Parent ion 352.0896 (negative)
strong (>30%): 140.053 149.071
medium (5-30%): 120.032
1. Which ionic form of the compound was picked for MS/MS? [M+Cl]-
2. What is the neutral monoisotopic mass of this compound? 317.1198
3. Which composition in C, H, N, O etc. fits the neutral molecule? C16H19N3O2S
4. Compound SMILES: CCc1c(C)sc(NC(=O)Nc2ccc(C)cc2)c1C(N)=O
5. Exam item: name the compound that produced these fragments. 4-ethyl-5-methyl-2-[(4-toluidinocarbonyl)amino]thiophene-3-carboxamide
6. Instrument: Orbitrap ID-X
7. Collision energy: NCE 60
